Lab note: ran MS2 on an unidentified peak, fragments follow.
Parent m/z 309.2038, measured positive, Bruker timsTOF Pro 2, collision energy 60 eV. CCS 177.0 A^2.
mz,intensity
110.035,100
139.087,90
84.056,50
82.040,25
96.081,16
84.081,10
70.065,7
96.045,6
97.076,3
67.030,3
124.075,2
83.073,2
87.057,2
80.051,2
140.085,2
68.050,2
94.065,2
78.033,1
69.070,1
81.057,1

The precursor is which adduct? [M+H]+
Elemental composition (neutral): C14H24N6O2
What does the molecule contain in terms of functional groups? amide; tertiary amine; urea; piperidine; pyrazole
Which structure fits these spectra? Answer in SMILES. CC(C)n1nccc1NC(=O)NC1CCN(CC(N)=O)CC1
